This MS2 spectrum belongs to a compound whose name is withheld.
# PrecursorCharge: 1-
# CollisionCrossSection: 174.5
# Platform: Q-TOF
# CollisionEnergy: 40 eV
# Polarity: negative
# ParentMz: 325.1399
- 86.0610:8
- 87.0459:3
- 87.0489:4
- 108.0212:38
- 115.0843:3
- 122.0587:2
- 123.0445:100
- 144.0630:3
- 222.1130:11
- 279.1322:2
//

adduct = [M+HCOO]-
neutral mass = 280.1423
formula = C14H20N2O4
name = 3-[2-(3-methoxyphenoxy)acetamido]-2,2-dimethylpropanamide
smiles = COc1cccc(OCC(=O)NCC(C)(C)C(N)=O)c1
